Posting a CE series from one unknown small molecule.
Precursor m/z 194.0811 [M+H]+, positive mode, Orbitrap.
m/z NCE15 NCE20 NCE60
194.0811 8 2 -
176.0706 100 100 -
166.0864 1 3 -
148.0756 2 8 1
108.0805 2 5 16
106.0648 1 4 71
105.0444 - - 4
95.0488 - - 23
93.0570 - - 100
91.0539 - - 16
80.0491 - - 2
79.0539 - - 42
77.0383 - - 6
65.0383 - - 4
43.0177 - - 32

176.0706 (C10H10NO2+) is most intense at low collision energy but is overtaken by 93.0570 (C6H7N+) at high collision energy.
Fragments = 176.0706 C10H10NO2+; 108.0805 C7H10N+; 106.0648 C7H8N+; 95.0488 C6H7O+; 93.0570 C6H7N+; 91.0539 C7H7+; 79.0539 C6H7+; 43.0177 C2H3O+
Formula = C10H11NO3
Name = 5-acetamido-2-methylbenzoic acid
Smiles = CC(=O)Nc1ccc(C)c(C(=O)O)c1
